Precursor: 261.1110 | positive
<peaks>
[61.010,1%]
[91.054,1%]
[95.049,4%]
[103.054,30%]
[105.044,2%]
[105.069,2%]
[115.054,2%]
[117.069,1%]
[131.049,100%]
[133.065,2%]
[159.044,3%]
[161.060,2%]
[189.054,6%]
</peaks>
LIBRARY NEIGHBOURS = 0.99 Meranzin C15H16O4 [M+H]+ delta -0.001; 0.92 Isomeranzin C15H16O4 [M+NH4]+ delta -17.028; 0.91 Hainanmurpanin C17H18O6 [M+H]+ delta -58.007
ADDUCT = [M+H-H2O]+
NEUTRAL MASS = 278.1154
FORMULA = C15H18O5
PRECURSOR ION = C15H17O4+
NP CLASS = Shikimates and Phenylpropanoids / Coumarins / Simple coumarins
SMILES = COc1ccc2ccc(=O)oc2c1CC(O)C(C)(C)O
NAME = Meranzin
INSTRUMENT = Orbitrap ID-X
COLLISION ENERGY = 60% (normalized)
